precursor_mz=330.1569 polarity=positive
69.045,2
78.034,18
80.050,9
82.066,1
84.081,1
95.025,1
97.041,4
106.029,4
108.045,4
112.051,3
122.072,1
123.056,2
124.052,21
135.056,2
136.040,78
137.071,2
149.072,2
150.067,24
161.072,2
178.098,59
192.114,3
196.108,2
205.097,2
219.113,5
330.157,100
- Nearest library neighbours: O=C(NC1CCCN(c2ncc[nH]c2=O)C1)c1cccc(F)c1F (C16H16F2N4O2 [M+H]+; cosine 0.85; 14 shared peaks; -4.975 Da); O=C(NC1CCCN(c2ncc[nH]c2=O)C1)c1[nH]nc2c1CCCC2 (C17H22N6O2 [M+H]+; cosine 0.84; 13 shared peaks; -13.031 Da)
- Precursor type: [M+H]+
- Formula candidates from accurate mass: C16H19N5O3 (+2.5 ppm), C12H23F3N3O2P (+4.9 ppm), C13H23N5O3S (-7.7 ppm), C9H24FN7OS2 (+8.6 ppm); 41 CHNOPSFCl formulas within 10 ppm
- Neutral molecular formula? C16H19N5O3
- Formula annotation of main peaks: 219.113 C12H15N2O2+; 178.098 C9H12N3O+; 150.067 C7H8N3O+; 136.040 C7H6NO2+; 124.052 C5H6N3O+; 97.041 C4H5N2O+; 80.050 C5H6N+; 78.034 C5H4N+
- functional_groups: amide, methoxy, pyridine, piperidine
- Enter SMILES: COc1ncccc1C(=O)NC1CCCN(c2ncc[nH]c2=O)C1
- Instrument: Bruker timsTOF Pro 2
- Which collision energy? stepped 20/40/60 eV
- CCS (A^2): 175.5
